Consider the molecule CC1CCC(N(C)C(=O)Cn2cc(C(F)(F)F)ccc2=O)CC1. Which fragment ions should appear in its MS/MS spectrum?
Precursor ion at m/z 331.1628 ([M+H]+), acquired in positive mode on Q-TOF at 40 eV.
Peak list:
{204.0275 <40> [C8H5F3NO2+] | 176.0327 <100> [C7H5F3NO+] | 148.0376 <69> [C6H5F3N+] | 146.0220 <7> [C6H3F3N+] | 128.1442 <15> [C8H18N+] | 97.1024 <5> [C7H13+]}
